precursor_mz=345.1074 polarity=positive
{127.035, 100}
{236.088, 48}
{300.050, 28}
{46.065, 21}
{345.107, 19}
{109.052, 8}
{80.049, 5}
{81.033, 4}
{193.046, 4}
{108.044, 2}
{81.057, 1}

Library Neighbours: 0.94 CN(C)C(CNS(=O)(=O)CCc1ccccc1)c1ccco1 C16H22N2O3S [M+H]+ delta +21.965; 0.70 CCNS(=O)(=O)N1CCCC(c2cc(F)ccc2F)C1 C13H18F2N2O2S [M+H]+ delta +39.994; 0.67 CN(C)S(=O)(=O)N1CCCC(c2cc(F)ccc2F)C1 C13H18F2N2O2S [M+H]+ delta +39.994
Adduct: [M+H]+
Neutral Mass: 344.1006
Formula: C15H18F2N2O3S
Precursor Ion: C15H19F2N2O3S+
Neutral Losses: C2H7N (dimethylamine or ethylamine) to 300.050
Rdbe: 7
Smiles: CN(C)C(CNS(=O)(=O)Cc1cc(F)ccc1F)c1ccco1
Instrument: Orbitrap ID-X
Collision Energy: stepped or merged NCE 15/20/60
